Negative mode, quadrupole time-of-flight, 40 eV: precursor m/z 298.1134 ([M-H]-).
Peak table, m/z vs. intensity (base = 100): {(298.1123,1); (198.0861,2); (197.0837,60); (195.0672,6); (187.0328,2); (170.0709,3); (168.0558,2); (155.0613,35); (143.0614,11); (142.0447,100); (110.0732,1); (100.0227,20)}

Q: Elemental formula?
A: C15H17N5S
Q: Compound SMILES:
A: CC(C)c1nsc(NCc2ccccc2-c2ncc[nH]2)n1
